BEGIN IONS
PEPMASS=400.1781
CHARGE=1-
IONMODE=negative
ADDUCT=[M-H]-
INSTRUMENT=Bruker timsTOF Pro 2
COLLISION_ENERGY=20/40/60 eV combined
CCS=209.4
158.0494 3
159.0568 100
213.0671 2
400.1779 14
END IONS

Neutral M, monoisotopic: 401.1852. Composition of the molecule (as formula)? C23H23N5O2. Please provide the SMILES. Cc1cccc2c(=O)n(CCC(=O)Nc3ccc4nc(N(C)C)ccc4c3)cnc12.
